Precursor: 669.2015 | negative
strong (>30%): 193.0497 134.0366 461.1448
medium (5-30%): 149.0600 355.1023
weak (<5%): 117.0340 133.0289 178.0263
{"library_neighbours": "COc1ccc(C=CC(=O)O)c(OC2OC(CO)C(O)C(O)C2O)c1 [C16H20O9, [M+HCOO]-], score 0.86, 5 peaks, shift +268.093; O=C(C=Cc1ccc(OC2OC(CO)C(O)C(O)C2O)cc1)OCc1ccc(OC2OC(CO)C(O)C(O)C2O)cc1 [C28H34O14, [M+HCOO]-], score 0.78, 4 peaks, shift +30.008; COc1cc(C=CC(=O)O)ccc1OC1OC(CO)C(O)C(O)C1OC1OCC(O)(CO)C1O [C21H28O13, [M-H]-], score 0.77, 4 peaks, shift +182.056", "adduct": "[M+HCOO]-", "formula": "C29H36O15", "smiles": "COc1cc(C=CC(=O)OCc2ccc(OC3OC(CO)C(O)C(O)C3O)cc2)ccc1OC1OC(CO)C(O)C(O)C1O", "name": "Bletilloside A", "instrument": "Orbitrap ID-X", "collision_energy": "stepped or merged NCE 15/20/60"}
